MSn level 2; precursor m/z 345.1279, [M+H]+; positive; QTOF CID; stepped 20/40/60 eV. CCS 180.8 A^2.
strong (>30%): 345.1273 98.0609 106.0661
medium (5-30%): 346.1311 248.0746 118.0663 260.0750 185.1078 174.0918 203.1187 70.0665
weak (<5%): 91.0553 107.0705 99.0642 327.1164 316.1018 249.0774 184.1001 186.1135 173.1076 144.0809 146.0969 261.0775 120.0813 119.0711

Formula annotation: C18H20N2O3S
What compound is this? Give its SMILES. O=C(Nc1ccccc1CS(=O)(=O)c1ccccc1)C1CCNC1
